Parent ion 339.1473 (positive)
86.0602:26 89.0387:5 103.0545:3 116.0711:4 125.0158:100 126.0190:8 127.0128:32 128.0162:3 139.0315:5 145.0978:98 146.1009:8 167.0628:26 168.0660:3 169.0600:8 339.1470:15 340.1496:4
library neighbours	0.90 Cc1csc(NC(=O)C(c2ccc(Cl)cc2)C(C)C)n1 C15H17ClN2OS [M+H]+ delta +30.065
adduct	[M+H]+
formula	C17H23ClN2O3
fragments	167.0628 C10H12Cl+; 145.0978 C6H13N2O2+; 125.0158 C7H6Cl+; 116.0711 C5H10NO2+; 89.0387 C7H5+; 86.0602 C4H8NO+
groups	amide, benzene ring, morpholine, aryl chloride
smiles	CNC(=O)C1CN(C(=O)C(c2cccc(Cl)c2)C(C)C)CCO1
instrument	Bruker timsTOF Pro 2
collision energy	20/40/60 eV combined
ccs	172.8
